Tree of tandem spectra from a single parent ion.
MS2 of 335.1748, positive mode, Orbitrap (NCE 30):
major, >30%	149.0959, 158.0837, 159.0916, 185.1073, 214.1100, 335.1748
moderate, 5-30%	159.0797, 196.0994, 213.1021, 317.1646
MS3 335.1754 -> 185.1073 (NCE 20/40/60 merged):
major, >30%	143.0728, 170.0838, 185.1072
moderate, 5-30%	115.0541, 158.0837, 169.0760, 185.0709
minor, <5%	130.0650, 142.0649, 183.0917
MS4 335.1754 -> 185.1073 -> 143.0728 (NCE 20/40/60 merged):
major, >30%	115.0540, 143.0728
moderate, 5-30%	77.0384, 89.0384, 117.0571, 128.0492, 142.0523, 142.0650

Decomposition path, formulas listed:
C21H23N2O2+ -(C9H10O2)-> C12H13N2+ -(C2H4N)-> C10H9N+
ADDUCT: [M+H]+
FORMULA: C21H22N2O2
SMILES: Cc1ccc2cccc(NC(=O)C(C)Oc3ccc(C)c(C)c3)c2n1
